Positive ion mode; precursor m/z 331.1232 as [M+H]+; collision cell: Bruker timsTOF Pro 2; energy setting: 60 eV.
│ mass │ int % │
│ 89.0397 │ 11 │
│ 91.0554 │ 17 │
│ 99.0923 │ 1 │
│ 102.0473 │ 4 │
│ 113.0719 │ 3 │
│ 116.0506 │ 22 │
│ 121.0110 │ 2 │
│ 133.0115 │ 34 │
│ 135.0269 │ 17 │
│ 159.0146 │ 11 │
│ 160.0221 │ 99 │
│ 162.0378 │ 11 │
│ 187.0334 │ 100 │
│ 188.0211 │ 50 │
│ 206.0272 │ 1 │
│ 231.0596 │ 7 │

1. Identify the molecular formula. C16H18N4O2S
2. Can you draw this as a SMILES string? O=C1CN(CCNC(=O)c2nc(-c3ccccc3)cs2)CCN1
